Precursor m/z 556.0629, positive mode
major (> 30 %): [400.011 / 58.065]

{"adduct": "[M+H]+", "formula": "C22H17Cl2F6N3O3", "class": "Benzenoids > Benzene and substituted derivatives > Benzoic acids and derivatives", "groups": "amide; benzene ring; trifluoromethyl; aryl chloride", "name": "Fluralaner", "smiles": "Cc1cc(C2=NOC(c3cc(Cl)cc(Cl)c3)(C(F)(F)F)C2)ccc1C(=O)NCC(=O)NCC(F)(F)F", "instrument": "Orbitrap ID-X", "collision_energy": "NCE 20%"}
